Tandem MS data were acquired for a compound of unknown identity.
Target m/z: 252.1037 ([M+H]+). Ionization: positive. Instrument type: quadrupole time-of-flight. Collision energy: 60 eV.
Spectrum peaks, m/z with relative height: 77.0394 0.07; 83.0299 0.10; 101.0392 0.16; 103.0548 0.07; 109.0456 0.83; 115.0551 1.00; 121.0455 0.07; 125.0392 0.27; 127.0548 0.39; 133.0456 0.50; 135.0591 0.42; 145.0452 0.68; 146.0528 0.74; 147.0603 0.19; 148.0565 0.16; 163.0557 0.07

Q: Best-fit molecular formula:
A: C13H14FNO3
Q: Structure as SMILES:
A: CC(=O)N1CC(C(=O)O)C(c2cccc(F)c2)C1
